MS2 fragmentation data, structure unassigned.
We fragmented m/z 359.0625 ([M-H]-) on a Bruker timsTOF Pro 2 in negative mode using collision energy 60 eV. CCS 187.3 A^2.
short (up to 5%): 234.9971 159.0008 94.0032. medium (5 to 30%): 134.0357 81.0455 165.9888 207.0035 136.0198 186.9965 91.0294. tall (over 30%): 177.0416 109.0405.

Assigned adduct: [M-H]-. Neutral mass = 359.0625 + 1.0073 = 360.0698 Da.
Taking C16H13FN4O3S from the 139 candidates at 10 ppm (+1.5 ppm error, RDBE 12).
Main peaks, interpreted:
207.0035 C9H4FN2OS-, loss of C7H8N2O2
186.9965 C9H3N2OS-, loss of C7H9FN2O2
134.0357 C6H4N3O-, loss of C10H8FNO2S
109.0405 C5H5N2O-, loss of C11H7FN2O2S
81.0455 C4H5N2-, loss of C12H7FN2O3S
Substructure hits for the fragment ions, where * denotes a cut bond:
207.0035 *Nc1nc(-c2ccc(O*)c(F)c2)cs1
134.0357 *NC(=O)c1cc(C)nc(*)n1
109.0405 *c1cc(C)nc(O)n1
We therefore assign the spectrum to COc1ccc(-c2csc(NC(=O)c3cc(C)nc(O)n3)n2)cc1F, a compound of formula C16H13FN4O3S.
